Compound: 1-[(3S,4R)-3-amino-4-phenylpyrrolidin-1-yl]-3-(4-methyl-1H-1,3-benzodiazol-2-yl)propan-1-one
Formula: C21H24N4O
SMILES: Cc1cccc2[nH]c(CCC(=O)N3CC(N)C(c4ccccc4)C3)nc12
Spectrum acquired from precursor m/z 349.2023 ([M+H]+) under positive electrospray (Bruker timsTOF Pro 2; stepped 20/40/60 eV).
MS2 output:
118.066:4 129.070:5 145.077:70 146.097:10 159.093:16 163.124:18 187.088:100 349.202:72
CCS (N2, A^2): 193.3
